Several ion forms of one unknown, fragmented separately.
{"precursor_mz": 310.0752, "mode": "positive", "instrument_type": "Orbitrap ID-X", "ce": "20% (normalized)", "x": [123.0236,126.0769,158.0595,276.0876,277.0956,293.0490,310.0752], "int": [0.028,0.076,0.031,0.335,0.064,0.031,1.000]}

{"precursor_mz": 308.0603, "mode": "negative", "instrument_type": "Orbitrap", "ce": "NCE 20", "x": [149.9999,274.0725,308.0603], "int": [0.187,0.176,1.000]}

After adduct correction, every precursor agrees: 309.0679 from 310.0752 as [M+H]+, 309.0676 from 308.0603 as [M-H]-.
1. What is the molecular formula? C15H11N5OS
2. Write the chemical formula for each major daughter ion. from the [M-H]- precursor, 149.9999 C5H2N4S-
3. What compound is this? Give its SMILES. Oc1cc(CSc2ncnc3nc[nH]c23)c2ccccc2n1
